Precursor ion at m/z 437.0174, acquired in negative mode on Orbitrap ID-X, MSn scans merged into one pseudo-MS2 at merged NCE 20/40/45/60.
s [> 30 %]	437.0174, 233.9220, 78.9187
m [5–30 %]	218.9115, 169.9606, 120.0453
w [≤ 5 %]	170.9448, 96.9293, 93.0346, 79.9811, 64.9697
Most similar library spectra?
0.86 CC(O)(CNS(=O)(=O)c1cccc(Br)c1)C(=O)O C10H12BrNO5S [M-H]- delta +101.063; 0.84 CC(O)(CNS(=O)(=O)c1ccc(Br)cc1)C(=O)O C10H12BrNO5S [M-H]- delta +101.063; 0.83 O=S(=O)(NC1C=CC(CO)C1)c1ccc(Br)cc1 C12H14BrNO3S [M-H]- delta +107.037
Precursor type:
[M-H]-
So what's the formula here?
C18H19BrN2O4S
Canonical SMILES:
c1(Br)ccc(S(=O)(=O)NCC2CC(=O)N(c3ccc(OC)cc3)C2)cc1
